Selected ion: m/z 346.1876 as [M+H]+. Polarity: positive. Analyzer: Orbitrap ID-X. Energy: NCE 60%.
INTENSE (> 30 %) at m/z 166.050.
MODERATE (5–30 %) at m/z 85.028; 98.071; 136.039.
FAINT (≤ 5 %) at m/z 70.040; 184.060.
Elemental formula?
C17H23N5O3
Groups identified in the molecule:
amide, methoxy, pyridine, piperidine
Annotated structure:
c1cc(OC)nc(OC)c1C(=O)N1CCCCC1c1nncn1CC
Proposed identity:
3-[2-(4-ETHYL-4H-1,2,4-TRIAZOL-3-YL)PIPERIDINE-1-CARBONYL]-2,6-DIMETHOXYPYRIDINE
